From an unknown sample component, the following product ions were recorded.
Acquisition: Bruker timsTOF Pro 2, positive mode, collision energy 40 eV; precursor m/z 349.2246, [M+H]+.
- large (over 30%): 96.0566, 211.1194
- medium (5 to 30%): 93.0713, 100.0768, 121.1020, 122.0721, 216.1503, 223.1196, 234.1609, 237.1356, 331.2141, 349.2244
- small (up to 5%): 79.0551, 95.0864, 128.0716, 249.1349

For [M+H]+ the neutral molecule weighs 349.2246 - 1.0073 = 348.2173.
A 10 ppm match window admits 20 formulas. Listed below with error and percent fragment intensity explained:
C16H33N2O4P -1.4 ppm, 100%
C11H28N10OS +1.4 ppm, 93%
C17H33ClN2O3 -1.9 ppm, 94%
C18H28N4O3 +3.4 ppm, 100%
C13H29ClN8O +5.9 ppm, 91%
Rather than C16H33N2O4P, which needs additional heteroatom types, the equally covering C18H28N4O3 is selected (+3.4 ppm, RDBE 7).
The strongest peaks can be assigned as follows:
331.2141 C18H27N4O2+, loss of water (H2O)
237.1356 C11H17N4O2+, loss of C7H12O
211.1194 C9H15N4O2+, loss of C9H14O
100.0768 C5H10NO+, loss of C13H19N3O2; methylene-morpholinium
96.0566 C4H6N3+, loss of C14H23NO3
Explained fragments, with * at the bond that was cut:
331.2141 *CCN(CC*)C(=O)Cn1ccc(NC(=O)CCC2CCCCC2)n1
211.1194 *Nc1ccn(CC(=O)N2CCOCC2)n1
96.0566 *Cn1ccc(N*)n1
So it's O=C(CCC1CCCCC1)Nc1ccn(CC(=O)N2CCOCC2)n1, which fits C18H28N4O3.
